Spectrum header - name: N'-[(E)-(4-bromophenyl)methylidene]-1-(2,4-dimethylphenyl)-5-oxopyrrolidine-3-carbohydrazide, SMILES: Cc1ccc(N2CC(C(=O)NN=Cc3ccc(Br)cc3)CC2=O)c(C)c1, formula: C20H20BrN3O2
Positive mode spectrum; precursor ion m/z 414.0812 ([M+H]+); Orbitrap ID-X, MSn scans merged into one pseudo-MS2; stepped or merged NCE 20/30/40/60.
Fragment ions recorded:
# m/z	relative abundance	Annotation
77.0385	21	C6H5+
79.0541	20	C6H7+
91.0541	7	C7H7+
95.0491	11
103.0541	10	C8H7+
105.0698	27	C8H9+
134.0962	100	C9H12N+
292.9921	8	C12H10BrN2O2+
